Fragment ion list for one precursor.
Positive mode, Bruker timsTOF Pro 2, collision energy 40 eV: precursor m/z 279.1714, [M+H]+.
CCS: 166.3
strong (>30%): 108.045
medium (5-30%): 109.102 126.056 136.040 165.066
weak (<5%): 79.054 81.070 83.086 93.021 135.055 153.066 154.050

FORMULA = C15H22N2O3
SMILES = COc1ccnc(C(=O)NCC2CCOC2C(C)C)c1
